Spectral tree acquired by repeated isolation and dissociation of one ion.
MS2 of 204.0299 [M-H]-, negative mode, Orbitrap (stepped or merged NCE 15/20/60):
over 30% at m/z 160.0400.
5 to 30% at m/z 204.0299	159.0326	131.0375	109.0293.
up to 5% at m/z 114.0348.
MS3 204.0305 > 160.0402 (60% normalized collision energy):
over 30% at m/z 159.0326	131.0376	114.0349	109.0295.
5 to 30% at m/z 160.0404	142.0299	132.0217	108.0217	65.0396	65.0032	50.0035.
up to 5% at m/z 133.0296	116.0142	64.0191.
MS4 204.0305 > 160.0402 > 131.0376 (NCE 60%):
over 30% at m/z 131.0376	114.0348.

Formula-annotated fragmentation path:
C10H6NO4- -(CO2)-> C9H6NO2- -(CHO)-> C8H5NO-
Top-ranked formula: C10H7NO4. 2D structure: N#CC(=Cc1ccc(O)c(O)c1)C(=O)O. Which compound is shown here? AG 30.
